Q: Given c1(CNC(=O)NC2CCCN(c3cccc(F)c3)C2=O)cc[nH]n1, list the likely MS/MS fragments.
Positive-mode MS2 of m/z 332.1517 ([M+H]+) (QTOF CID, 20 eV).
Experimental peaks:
big peaks: 332.152 [C16H19FN5O2+] 221.104 [C10H13N4O2+] | mid-size peaks: 314.141 [C16H17FN5O+] 209.109 [C11H14FN2O+] 203.094 141.066 [C6H9N2O2+] 98.072 [C4H8N3+] 81.045 [C4H5N2+] | small peaks: 235.088 [C12H12FN2O2+] 191.096 [C11H12FN2+] 164.087 [C10H11FN+]
Collision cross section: 172.6
